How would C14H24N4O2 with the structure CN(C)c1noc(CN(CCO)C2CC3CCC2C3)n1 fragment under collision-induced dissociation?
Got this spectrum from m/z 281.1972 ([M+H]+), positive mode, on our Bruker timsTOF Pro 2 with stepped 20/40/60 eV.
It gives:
[67.0544,4](C5H7+)  [74.0602,4](C3H8NO+)  [88.0758,11](C4H10NO+)  [93.0699,3](C7H9+)  [95.0856,24](C7H11+)  [168.1388,100](C10H18NO+)  [187.1192,3](C7H15N4O2+)  [281.1978,10](C14H25N4O2+)
CCS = 166.5
